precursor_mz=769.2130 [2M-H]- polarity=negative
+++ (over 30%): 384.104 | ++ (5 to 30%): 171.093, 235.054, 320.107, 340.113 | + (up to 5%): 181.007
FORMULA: C16H20FN3O5S
FRAGMENTS: 320.107 C15H18N3O3S-
SMILES: CC(C)N1C(=O)NC2CN(S(=O)(=O)c3ccc(C(=O)O)cc3F)CCC21
INSTRUMENT: Bruker timsTOF Pro 2
COLLISION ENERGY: stepped 20/40/60 eV
CCS: 266.1
